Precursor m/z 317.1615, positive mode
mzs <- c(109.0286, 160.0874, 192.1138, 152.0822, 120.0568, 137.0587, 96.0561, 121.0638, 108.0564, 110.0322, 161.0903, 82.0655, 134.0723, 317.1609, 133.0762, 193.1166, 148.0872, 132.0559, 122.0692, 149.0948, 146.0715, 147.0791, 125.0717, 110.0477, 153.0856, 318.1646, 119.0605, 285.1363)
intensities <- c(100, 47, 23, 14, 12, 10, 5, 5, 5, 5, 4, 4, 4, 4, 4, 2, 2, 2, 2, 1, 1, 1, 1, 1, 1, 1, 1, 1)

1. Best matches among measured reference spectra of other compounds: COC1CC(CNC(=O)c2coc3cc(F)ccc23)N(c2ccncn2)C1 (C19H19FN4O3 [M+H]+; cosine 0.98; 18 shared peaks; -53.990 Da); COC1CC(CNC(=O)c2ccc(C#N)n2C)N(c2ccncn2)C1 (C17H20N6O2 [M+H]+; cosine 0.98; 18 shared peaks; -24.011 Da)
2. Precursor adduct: [M+H]+
3. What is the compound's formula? C16H20N4O3
4. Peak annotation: 192.1138 C10H14N3O+; 160.0874 C9H10N3+; 152.0822 C7H10N3O+; 120.0568 C6H6N3+; 109.0286 C6H5O2+
5. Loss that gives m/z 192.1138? C6H7NO2
6. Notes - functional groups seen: amide, methoxy, pyrrolidine, furan, pyrimidine
7. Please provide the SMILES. COC1CC(CNC(=O)c2cocc2C)N(c2ccncn2)C1
8. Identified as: N-{[(2R,4R)-4-methoxy-1-(pyrimidin-4-yl)pyrrolidin-2-yl]methyl}-4-methylfuran-3-carboxamide
9. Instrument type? Bruker timsTOF Pro 2
10. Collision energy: 40 eV
11. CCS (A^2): 175.9
